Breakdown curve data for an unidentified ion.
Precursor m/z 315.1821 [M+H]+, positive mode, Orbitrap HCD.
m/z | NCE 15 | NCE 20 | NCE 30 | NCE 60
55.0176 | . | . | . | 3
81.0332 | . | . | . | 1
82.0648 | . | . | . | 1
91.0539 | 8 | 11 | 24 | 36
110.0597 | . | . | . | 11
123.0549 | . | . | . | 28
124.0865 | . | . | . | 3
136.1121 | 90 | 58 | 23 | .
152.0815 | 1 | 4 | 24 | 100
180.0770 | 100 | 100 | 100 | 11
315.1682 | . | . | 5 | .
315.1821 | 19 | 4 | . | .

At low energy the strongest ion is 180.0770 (C8H10N3O2+), but at high energy 152.0815 (C7H10N3O+) outgrows it.
1. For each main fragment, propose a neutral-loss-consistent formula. 180.0770 C8H10N3O2+, 152.0815 C7H10N3O+, 136.1121 C9H14N+, 123.0549 C6H7N2O+, 91.0539 C7H7+
2. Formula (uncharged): C17H22N4O2
3. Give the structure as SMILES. CCc1cc(=O)n(CC(=O)N(CC)Cc2ccccc2)c(N)n1
